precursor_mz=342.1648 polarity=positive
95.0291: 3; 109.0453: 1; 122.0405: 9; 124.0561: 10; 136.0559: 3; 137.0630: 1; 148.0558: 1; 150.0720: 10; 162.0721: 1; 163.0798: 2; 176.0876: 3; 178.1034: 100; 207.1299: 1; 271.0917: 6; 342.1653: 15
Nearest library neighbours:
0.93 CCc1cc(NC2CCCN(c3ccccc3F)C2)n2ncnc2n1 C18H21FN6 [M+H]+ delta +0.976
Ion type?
[M+H]+
Which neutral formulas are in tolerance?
C16H24FN3O2S (+0.6 ppm), C11H27N5O3S2 (+5.8 ppm), C13H26Cl2FN5 (+7.6 ppm), C14H23F4N3S (+7.7 ppm); 41 CHNOPSFCl formulas within 10 ppm
Chemical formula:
C16H24FN3O2S
What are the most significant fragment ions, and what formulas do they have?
271.0917 C12H16FN2O2S+, 178.1034 C11H13FN+, 176.0876 C11H11FN+, 150.0720 C9H9FN+, 124.0561 C7H7FN+, 122.0405 C7H5FN+
Neutral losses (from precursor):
C4H9N (pyrrolidine) to 271.0917
Calc. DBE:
6
SMILES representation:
CN(C1CCN(c2ccc(F)cc2)CC1)S(=O)(=O)N1CCCC1
Which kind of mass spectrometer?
Bruker timsTOF Pro 2
Energy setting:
stepped 20/40/60 eV
CCS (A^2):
174.1
